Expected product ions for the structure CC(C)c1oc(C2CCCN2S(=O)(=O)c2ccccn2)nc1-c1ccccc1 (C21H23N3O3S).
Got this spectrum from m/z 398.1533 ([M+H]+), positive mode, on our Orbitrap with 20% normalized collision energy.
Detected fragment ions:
Peak  m/z  height  label
1  147.0917  0.305  C9H11N2+
2  188.1072  0.038  C12H14NO+
3  211.0539  0.116  C9H11N2O2S+
4  240.1387  0.272  C16H18NO+
5  255.1495  0.375  C16H19N2O+
6  256.1576  0.026  C16H20N2O+
7  398.1535  1.000  C21H24N3O3S+
